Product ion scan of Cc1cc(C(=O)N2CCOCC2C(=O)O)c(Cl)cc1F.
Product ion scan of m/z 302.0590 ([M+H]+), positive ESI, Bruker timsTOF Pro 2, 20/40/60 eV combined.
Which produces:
- SMALL (0-5%): 108.037, 116.991
- MEDIUM (5-30%): 143.006, 107.030
- LARGE (30-100%): 171.002
Ion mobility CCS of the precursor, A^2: 161.3
